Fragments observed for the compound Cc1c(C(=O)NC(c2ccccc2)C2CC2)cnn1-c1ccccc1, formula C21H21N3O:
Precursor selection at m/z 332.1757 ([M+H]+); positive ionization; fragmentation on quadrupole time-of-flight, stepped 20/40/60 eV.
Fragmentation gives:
{"ions": [[77.039,5,"C6H5+"],[91.055,40,"C7H7+"],[103.055,2,"C8H7+"],[115.055,6,"C9H7+"],[116.063,11,"C9H8+"],[117.060,3],[118.066,14,"C8H8N+"],[128.063,2,"C10H8+"],[129.071,8,"C10H9+"],[131.086,46,"C10H11+"],[157.077,2,"C10H9N2+"],[158.085,3,"C10H10N2+"],[159.093,9,"C10H11N2+"],[185.072,16,"C11H9N2O+"],[202.098,11,"C11H12N3O+"],[332.177,100,"C21H22N3O+"]]}
Ion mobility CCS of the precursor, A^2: 189.9
